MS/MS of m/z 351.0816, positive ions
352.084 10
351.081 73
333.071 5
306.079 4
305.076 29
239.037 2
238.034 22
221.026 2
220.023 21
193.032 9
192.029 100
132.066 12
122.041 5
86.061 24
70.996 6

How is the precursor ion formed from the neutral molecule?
[M+H]+
Neutral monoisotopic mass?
350.0737
Which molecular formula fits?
C16H15FN2O4S
Which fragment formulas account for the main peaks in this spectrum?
305.076 C15H14FN2O2S+; 220.023 C11H7FNOS+; 86.061 C4H8NO+
Which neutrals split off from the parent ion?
CH2O2 (formic acid (or H2O + CO)) to 305.076
Rings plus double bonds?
10
Canonical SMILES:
O=C(O)C1COCCN1C(=O)Cc1csc(-c2cccc(F)c2)n1
MS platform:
Bruker timsTOF Pro 2
CE:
stepped 20/40/60 eV
Collision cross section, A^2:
179.5
